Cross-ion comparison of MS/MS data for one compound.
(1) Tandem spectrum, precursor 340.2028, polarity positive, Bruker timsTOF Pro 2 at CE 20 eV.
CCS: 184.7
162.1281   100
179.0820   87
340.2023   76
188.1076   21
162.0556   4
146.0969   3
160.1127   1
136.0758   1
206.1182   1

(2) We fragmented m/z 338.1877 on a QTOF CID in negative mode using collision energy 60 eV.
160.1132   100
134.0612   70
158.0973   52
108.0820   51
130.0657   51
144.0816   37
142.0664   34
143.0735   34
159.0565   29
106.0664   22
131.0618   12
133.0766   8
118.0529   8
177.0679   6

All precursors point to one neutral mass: 339.1955 from 340.2028 as [M+H]+; 339.1950 from 338.1877 as [M-H]-.
FORMULA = C20H25N3O2
FRAGMENTS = from the [M-H]- precursor, 160.1132 C11H14N-; 158.0973 C11H12N-; 134.0612 C8H8NO-; 130.0657 C9H8N-; 108.0820 C7H10N-
SMILES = CCc1c(C(=O)N2c3ccccc3C(C)(C)C2C)[nH]c(C)c1C(N)=O
NAME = 4-ethyl-2-methyl-5-(2,3,3-trimethyl-2,3-dihydro-1H-indole-1-carbonyl)-1H-pyrrole-3-carboxamide
